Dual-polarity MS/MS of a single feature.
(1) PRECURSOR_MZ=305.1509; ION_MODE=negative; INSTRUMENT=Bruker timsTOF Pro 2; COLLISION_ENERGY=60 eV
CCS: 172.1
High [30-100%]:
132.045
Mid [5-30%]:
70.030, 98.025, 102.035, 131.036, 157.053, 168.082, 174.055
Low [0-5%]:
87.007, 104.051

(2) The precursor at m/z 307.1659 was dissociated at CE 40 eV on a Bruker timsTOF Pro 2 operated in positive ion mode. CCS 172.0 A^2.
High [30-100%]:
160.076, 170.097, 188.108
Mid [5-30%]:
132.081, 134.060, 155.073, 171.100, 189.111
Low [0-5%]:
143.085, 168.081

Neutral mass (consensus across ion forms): 306.1582 from 305.1509 as [M-H]-; 306.1586 from 307.1659 as [M+H]+
1. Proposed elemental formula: C16H22N2O4
2. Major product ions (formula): from the [M-H]- precursor, 168.082 C12H10N-, 132.045 C8H6NO-, 102.035 C7H4N-, 98.025 C4H4NO2-, 70.030 C3H4NO-
3. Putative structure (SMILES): CC(O)(CNC(=O)c1ccccc1N1CCCCC1)C(=O)O
